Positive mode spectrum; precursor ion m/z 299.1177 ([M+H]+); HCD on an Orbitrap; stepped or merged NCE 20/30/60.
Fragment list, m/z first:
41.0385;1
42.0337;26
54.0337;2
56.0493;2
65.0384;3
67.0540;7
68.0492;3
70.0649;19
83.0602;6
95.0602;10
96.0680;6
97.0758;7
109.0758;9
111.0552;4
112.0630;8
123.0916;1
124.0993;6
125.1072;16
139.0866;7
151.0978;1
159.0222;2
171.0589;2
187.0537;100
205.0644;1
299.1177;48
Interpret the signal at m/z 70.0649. C4H8N+. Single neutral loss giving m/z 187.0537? C5H8N2O. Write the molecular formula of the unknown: C12H18N4O3S. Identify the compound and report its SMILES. S(=O)(=O)(NCCc1cnoc1)c1c(C)nn(CC)c1C.
